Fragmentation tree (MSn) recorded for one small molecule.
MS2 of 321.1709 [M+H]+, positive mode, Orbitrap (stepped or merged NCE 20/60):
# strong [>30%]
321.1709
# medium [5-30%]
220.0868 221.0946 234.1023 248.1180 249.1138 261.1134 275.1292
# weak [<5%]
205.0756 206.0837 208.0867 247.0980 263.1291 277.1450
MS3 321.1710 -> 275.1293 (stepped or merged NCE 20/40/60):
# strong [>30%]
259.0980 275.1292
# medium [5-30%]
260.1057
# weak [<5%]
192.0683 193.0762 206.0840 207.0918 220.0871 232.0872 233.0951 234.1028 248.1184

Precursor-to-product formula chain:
C19H21N4O+ -(C2H6O)-> C17H15N4+
1. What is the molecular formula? C19H20N4O
2. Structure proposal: c1cccc2cc(N3CCOCC3)nc(-c3ccc(NC)nc3)c12
